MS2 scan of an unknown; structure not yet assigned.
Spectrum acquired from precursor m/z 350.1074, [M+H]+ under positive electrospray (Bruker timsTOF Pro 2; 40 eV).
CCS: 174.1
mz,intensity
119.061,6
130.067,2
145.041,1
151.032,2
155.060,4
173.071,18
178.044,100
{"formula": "C18H15N5OS", "smiles": "N#Cc1ccccc1NC(=O)CCSc1nncn1-c1ccccc1"}
